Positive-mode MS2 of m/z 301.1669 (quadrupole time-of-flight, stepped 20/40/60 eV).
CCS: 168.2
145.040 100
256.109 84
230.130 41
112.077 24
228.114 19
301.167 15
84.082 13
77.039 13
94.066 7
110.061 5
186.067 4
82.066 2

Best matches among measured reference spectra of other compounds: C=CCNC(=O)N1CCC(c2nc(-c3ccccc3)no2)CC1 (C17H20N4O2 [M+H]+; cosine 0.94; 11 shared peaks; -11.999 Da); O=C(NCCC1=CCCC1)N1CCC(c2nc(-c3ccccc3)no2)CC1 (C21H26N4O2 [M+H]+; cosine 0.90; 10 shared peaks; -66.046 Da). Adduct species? [M+H]+. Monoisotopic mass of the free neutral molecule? 300.1586. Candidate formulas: C8H22ClFN8O (+2.4 ppm), C16H20N4O2 (+3.3 ppm), C12H25FO7 (+4.0 ppm), C8H24N6O4S (+5.5 ppm), C11H26FN2O4P (-6.0 ppm); 24 CHNOPSFCl formulas within 10 ppm. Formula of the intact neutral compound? C16H20N4O2. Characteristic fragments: 84.082 = tetrahydropyridinium (piperidine type), 77.039 = phenyl. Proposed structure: CCNC(=O)N1CCC(c2nc(-c3ccccc3)no2)CC1. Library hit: N-ethyl-4-(3-phenyl-1,2,4-oxadiazol-5-yl)piperidine-1-carboxamide.
